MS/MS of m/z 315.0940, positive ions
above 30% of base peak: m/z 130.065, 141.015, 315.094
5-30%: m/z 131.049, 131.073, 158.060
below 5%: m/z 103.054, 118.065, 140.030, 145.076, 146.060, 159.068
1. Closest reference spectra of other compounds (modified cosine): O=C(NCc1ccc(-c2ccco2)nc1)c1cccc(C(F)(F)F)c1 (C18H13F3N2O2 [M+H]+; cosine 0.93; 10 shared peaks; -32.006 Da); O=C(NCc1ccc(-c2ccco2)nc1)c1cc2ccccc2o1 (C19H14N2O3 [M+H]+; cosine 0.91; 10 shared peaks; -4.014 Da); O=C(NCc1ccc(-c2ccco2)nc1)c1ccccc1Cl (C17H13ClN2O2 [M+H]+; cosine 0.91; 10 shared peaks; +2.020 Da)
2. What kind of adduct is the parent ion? [M+H]+
3. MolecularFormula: C17H12F2N2O2
4. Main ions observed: 159.068 C10H9NO+, 158.060 C10H8NO+, 141.015 C7H3F2O+, 131.073 C9H9N+, 130.065 C9H8N+
5. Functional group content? amide; benzene ring; pyridine; furan; aryl fluoride
6. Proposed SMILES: c1cc(-c2ccc(CNC(=O)c3c(F)cccc3F)cn2)co1
7. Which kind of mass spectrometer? Orbitrap ID-X
8. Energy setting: merged NCE 20/45/60
